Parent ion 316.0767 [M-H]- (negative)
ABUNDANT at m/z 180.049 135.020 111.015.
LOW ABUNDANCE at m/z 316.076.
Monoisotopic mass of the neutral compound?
317.0834
Which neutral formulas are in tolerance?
C10H18F3N3OS2 (-1.1 ppm), C15H15N3O3S (+1.8 ppm), C10H10F3N7O2 (-2.6 ppm), C14H18Cl2FN3 (-7.0 ppm), C11H17ClN5O2P (+9.9 ppm); 59 CHNOPSFCl formulas within 10 ppm
What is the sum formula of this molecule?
C15H15N3O3S
Product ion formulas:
180.049 C9H10NOS-, 135.020 C6H3N2O2-, 111.015 C5H5NS-
What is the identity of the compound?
5-cyclopropaneamido-N-(3-hydroxypyridin-2-yl)-3-methylthiophene-2-carboxamide
What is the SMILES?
Cc1cc(NC(=O)C2CC2)sc1C(=O)Nc1ncccc1O
Instrument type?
Bruker timsTOF Pro 2
CE:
stepped 20/40/60 eV
CCS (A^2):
176.4
